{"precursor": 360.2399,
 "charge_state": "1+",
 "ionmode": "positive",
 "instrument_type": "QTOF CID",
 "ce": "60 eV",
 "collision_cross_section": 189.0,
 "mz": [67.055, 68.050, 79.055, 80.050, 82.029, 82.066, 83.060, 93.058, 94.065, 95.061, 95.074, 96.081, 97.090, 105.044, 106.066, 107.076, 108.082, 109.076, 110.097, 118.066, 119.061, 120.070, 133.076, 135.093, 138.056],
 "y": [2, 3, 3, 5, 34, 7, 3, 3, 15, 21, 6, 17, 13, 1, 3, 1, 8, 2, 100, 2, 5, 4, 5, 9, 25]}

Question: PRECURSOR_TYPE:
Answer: [M+H]+
Question: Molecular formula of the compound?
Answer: C19H29N5O2
Question: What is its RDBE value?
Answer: 8
Question: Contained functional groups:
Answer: amide, tertiary amine, piperidine, pyrazole
Question: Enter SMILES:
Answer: CCc1onc(C)c1C(=O)N(C)CC1CCCN(C)C1c1ccnn1C
